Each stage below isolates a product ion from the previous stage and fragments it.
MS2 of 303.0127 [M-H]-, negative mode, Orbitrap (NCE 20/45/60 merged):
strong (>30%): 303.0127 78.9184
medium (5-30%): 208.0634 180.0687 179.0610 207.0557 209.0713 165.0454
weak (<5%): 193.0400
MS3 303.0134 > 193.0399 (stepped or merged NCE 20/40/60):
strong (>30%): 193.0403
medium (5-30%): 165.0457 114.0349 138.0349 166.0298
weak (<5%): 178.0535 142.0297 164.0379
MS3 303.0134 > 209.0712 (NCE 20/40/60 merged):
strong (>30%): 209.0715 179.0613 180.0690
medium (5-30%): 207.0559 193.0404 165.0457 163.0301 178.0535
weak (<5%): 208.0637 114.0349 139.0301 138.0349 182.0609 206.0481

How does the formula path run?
C14H12BrN2O- -(CH3Br)-> C13H9N2O-
{"formula": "C14H13BrN2O", "class": "Phenylpropanes", "smiles": "CC(C)(C)c1cc(C=C(C#N)C#N)cc(Br)c1O"}
